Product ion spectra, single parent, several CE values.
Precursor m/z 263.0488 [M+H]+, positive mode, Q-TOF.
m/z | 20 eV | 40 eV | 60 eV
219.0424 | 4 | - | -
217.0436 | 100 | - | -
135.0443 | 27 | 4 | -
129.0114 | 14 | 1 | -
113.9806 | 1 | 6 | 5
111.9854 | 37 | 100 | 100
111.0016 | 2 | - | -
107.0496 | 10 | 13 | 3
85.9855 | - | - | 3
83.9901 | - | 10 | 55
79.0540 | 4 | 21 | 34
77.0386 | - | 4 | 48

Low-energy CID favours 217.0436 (C11H9N2OS+), whereas high-energy CID favours 111.9854 (C4H2NOS+).
Question: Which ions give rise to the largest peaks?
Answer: 217.0436 C11H9N2OS+; 135.0443 C8H7O2+; 129.0114 C4H5N2OS+; 111.9854 C4H2NOS+; 107.0496 C7H7O+; 83.9901 C3H2NS+; 79.0540 C6H7+; 77.0386 C6H5+
Question: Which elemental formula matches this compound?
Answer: C12H10N2O3S
Question: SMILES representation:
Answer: O=C(NC(C(=O)O)c1ccccc1)c1cscn1
